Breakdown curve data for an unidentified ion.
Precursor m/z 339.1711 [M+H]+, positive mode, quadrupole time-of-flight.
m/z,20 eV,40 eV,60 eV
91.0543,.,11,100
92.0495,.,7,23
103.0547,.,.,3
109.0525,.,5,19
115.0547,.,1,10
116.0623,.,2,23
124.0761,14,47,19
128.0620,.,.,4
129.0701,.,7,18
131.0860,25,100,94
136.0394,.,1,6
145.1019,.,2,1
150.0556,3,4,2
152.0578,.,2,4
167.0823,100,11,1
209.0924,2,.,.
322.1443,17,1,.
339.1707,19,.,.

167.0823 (C8H11N2O2+) rules the low-energy spectrum, and 91.0543 (C7H7+) rules the high-energy one.
1. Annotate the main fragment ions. 322.1443 C20H20NO3+; 167.0823 C8H11N2O2+; 131.0860 C10H11+; 129.0701 C10H9+; 124.0761 C7H10NO+; 116.0623 C9H8+; 115.0547 C9H7+; 109.0525 C6H7NO+
2. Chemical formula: C20H22N2O3
3. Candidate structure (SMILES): COc1ccc(C(N)=O)cc1NC(=O)CC1CCCc2ccccc21
